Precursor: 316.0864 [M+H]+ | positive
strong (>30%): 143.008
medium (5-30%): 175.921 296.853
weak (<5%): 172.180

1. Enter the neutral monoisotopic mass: 315.0786
2. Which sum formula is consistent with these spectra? C13H15ClFN3O3
3. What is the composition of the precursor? C13H16ClFN3O3+
4. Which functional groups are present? amide, imide, secondary amine, urea, benzene ring, aryl fluoride, aryl chloride
5. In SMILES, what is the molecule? C1CC(NCC(=O)NC(N)=O)C(c2ccc(Cl)c(F)c2)O1
6. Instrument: Bruker timsTOF Pro 2
7. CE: 60 eV
8. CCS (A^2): 193.1
